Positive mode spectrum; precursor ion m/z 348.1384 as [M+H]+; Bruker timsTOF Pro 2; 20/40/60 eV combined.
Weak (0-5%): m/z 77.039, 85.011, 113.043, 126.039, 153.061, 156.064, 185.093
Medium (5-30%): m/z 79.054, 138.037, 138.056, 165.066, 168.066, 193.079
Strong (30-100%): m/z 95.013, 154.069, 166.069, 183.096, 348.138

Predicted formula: C17H21N3O3S. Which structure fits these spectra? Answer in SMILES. CC(NC(=O)c1ccoc1)C(=O)NCCc1nc2c(s1)CCCC2.
